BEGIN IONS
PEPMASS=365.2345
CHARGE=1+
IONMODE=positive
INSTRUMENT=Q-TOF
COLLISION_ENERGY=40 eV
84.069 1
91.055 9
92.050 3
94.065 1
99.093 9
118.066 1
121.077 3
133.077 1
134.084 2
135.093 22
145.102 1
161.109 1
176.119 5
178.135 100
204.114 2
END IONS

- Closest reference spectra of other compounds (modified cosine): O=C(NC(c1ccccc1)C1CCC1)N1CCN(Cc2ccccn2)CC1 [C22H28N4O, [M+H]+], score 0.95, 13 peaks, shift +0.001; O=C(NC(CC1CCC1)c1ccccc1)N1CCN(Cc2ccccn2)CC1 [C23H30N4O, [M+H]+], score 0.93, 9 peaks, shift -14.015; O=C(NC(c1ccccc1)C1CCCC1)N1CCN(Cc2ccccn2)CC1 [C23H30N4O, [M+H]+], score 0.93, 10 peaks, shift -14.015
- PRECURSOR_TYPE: [M+H]+
- Which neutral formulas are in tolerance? C22H28N4O (+2.5 ppm), C14H29F5N4O (+2.9 ppm), C21H32O5 (+6.2 ppm), C22H33FOS (+9.9 ppm); 29 CHNOPSFCl formulas within 10 ppm
- Elemental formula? C22H28N4O
- What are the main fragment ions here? 178.135 C10H16N3+; 176.119 C10H14N3+; 135.093 C8H11N2+; 99.093 C5H11N2+; 91.055 C7H7+
- Key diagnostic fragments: 91.055 = benzyl/tropylium
- Title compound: N-(1-cyclopropyl-2-phenylethyl)-4-[(pyridin-2-yl)methyl]piperazine-1-carboxamide
- SMILES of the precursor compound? O=C(NC(Cc1ccccc1)C1CC1)N1CCN(Cc2ccccn2)CC1
